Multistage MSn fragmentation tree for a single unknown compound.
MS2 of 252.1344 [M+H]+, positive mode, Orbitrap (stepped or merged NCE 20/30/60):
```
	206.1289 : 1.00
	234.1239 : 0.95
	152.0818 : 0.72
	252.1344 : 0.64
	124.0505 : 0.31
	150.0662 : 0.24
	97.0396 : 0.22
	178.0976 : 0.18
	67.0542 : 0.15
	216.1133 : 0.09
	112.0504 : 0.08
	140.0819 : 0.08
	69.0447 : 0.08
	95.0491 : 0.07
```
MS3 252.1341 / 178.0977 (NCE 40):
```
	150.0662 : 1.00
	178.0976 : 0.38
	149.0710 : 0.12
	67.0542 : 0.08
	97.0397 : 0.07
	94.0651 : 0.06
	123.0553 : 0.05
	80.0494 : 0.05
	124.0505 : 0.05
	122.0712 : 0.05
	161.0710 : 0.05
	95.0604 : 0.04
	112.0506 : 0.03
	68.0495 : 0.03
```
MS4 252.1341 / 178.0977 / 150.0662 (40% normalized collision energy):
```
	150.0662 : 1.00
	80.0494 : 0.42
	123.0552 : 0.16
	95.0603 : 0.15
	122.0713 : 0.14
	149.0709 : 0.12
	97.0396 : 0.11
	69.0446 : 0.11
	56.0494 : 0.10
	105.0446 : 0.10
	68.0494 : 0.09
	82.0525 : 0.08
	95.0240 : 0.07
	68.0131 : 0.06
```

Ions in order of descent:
C12H18N3O3+, minus C3H6O2 gives C9H12N3O+, minus C2H4 gives C7H8N3O+
1. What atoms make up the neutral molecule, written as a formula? C12H17N3O3
2. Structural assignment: CCn1ccnc(N2CCC(C(=O)O)CC2)c1=O
